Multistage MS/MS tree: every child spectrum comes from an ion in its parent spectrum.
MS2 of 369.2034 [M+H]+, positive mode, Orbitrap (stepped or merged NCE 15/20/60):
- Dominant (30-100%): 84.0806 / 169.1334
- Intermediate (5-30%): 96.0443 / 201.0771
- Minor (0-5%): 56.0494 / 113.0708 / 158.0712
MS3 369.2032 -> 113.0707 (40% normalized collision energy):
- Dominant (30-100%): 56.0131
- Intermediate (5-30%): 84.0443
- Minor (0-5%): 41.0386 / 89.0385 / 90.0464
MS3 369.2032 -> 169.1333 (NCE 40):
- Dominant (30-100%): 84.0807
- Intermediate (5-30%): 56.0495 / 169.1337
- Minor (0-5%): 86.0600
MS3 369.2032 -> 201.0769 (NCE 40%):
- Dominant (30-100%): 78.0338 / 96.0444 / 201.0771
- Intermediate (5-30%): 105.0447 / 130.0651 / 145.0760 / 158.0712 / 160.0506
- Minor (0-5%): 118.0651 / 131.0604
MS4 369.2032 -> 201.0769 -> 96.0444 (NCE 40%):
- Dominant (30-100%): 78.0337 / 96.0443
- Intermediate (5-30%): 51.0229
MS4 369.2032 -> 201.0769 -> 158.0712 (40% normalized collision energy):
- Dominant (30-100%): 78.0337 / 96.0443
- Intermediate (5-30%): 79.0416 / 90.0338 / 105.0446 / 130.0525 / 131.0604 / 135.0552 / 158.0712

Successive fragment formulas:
C19H25N6O2+ -(C14H16N4O)-> C5H9N2O+
C19H25N6O2+ -(C10H8N4O)-> C9H17N2O+
C19H25N6O2+ -(C9H16N2O)-> C10H9N4O+ -(C5H3N3)-> C5H6NO+
C19H25N6O2+ -(C9H16N2O)-> C10H9N4O+ -(CHNO)-> C9H8N3+
Give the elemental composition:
C19H24N6O2
Elucidated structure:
Cc1cc(NC(=O)N2CCCC(N3CCCC3=O)C2)n(-c2ccccn2)n1
